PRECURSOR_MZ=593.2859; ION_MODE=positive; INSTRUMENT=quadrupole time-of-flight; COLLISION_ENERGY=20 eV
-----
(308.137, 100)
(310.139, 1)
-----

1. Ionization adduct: [2M+Na]+
2. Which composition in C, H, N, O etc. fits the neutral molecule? C16H19N3O2
